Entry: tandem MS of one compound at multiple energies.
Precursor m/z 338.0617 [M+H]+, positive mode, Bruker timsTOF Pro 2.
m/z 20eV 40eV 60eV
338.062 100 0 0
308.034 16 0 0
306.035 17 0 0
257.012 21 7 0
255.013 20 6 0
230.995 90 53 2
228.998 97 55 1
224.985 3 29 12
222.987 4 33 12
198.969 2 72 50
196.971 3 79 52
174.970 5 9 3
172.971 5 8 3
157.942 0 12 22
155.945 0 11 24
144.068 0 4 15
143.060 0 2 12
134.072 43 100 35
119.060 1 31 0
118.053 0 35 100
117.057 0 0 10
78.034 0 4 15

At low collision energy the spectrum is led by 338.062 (C13H17BrN5O+); at high energy, 118.053 (C7H6N2+) takes over.
fragments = 306.035 C12H13BrN5+; 255.013 C10H12BrN2O+; 228.998 C8H10BrN2O+; 222.987 C9H8BrN2+; 196.971 C7H6BrN2+; 155.945 C5H3BrN+; 144.068 C9H8N2+; 143.060 C9H7N2+
formula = C13H16BrN5O
name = 3-bromo-2-[(2S,4R)-4-methoxy-2-(3-methyl-1H-1,2,4-triazol-5-yl)pyrrolidin-1-yl]pyridine
smiles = COC1CC(c2nc(C)n[nH]2)N(c2ncccc2Br)C1
